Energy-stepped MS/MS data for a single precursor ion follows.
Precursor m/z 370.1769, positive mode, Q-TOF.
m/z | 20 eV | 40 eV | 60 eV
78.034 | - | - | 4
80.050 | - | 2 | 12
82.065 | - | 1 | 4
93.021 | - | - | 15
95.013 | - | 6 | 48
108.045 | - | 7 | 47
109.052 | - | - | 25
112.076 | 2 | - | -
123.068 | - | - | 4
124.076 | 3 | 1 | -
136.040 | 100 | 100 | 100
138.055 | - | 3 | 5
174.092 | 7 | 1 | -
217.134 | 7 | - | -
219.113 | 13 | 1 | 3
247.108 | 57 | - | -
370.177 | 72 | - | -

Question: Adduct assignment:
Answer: [M+H]+
Question: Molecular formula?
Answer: C20H23N3O4
Question: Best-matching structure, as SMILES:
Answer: COc1ccc(C(=O)N2CCC(C(=O)Nc3ccccc3OC)CC2)cn1
